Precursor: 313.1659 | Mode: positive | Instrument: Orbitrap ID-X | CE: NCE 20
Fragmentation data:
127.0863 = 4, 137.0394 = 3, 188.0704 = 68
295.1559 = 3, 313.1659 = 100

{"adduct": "[M+H]+", "candidate_formulas": "C17H20N4O2 (0.0 ppm), C12H21ClN8 (+2.7 ppm), C12H20F4N4O (+4.2 ppm), C16H24O6 (+4.3 ppm), C10H17FN10O (+4.9 ppm); 17 CHNOPSFCl formulas within 5 ppm", "formula": "C17H20N4O2", "groups": "amide, benzene ring, pyrazole", "smiles": "CC(=O)N1CCc2cc(C(=O)Nc3c(C)c(C)nn3C)ccc21"}
